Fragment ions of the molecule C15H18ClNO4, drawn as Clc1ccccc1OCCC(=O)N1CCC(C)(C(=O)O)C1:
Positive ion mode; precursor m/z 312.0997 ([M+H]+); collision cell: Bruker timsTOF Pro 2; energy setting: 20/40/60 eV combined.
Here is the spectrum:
84.082	47
111.000	6
112.077	13
128.072	17
130.087	33
141.011	12
184.098	57
312.100	100
